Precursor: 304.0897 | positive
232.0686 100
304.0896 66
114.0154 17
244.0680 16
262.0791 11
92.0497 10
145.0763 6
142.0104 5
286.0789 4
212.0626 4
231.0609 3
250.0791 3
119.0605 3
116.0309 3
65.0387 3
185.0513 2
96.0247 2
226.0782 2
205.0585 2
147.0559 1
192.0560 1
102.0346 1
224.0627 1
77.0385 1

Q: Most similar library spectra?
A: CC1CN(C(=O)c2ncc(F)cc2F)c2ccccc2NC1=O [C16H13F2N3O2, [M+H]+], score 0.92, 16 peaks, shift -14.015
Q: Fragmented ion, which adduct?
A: [M+H]+
Q: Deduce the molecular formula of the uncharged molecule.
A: C15H11F2N3O2
Q: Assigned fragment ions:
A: 262.0791 C13H10F2N3O+, 244.0680 C13H8F2N3+, 232.0686 C12H8F2N3+, 114.0154 C5H2F2N+, 92.0497 C6H6N+
Q: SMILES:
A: c1ccc2c(c1)N(C(=O)c1ncc(F)cc1F)CCC(=O)N2
Q: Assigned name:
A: 5-(3,5-difluoropyridine-2-carbonyl)-2,3,4,5-tetrahydro-1H-1,5-benzodiazepin-2-one
Q: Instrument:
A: Bruker timsTOF Pro 2
Q: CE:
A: 20/40/60 eV combined
Q: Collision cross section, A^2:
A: 160.0
